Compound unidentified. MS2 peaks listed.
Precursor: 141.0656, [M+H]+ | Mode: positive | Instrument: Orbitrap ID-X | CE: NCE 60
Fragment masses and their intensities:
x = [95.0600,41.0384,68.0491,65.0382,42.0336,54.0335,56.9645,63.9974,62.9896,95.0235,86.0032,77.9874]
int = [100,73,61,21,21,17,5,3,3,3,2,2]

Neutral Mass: 140.0586
Neutral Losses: CH2O2 (formic acid (or H2O + CO)) to 95.0600
Formula: C6H8N2O2
Rdbe: 4
Smiles: Cc1cnn(CC(=O)O)c1
